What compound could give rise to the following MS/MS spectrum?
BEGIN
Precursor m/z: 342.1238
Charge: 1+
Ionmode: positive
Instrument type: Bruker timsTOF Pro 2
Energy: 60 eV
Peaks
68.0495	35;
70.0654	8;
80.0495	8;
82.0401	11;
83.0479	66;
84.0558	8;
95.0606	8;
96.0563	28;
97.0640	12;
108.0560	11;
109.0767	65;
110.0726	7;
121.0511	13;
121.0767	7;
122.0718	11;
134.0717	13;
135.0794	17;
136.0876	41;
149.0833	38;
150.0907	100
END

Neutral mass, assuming [M+H]+: 342.1238 - 1.0073 = 341.1165 Da.
64 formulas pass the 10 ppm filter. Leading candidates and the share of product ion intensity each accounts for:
C21H15N3O2 +0.3 ppm, 100%
C14H15N9S -1.7 ppm, 100%
C13H19N5O4S +2.2 ppm, 100%
C15H21Cl2N5 -2.6 ppm, 100%
C16H16ClN7 +2.8 ppm, 100%
Explained-intensity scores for C13H19N5O4S and C21H15N3O2 are indistinguishable; the molecular formula is C13H19N5O4S (+2.2 ppm, RDBE 7).
Annotated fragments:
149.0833 C7H9N4+, loss of C6H11NO4S
136.0876 C7H10N3+, loss of C6H10N2O4S
134.0717 C7H8N3+, loss of C6H12N2O4S
122.0718 C6H8N3+, loss of C7H12N2O4S
121.0511 C5H5N4+, loss of C8H15NO4S
108.0560 C5H6N3+, loss of C8H14N2O4S
96.0563 C4H6N3+, loss of C9H14N2O4S
82.0401 C3H4N3+, loss of C10H16N2O4S
68.0495 C4H6N+, loss of C9H14N4O4S
Structure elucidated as COCc1nc2n(n1)CCCC2NS(=O)(=O)c1c(C)noc1C; its formula is C13H19N5O4S.
